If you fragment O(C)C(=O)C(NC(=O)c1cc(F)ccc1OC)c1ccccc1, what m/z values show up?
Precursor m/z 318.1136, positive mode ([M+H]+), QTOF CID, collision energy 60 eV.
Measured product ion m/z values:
74.015[0.051], 75.023[0.141], 77.039[0.137], 81.014[0.032], 82.021[0.140], 91.054[0.043],
95.029[0.889], 97.045[0.117], 110.017[1.000], 121.065[0.043], 138.012[0.245], 153.035[0.412]
